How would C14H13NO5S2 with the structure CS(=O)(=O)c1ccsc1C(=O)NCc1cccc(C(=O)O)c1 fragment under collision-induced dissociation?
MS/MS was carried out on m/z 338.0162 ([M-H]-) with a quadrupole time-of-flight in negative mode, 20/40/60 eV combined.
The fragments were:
Intense (above 30% of base peak): m/z 160.9736 [C5H5O2S2-] 176.0351 [C9H6NO3-]
Moderate (5-30%): m/z 96.0042 113.0072 [C5H5OS-] 132.0458 [C8H6NO-]
Faint (below 5%): m/z 82.9965 [C4H3S-] 97.0118
